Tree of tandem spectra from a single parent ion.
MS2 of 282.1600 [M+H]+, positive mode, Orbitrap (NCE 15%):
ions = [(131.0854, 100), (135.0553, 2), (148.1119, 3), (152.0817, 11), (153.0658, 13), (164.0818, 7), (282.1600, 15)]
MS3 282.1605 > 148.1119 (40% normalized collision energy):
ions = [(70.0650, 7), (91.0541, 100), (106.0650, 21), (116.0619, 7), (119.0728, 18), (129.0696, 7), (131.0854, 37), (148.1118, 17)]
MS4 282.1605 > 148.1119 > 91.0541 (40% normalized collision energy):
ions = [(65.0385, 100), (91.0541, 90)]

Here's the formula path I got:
C17H20N3O+ -(C7H6N2O)-> C10H14N+ -(C3H7N)-> C7H7+
- Molecular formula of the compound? C17H19N3O
- SMILES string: O=C(NC(c1ccccc1)C1CC1)c1cc(C2CC2)[nH]n1
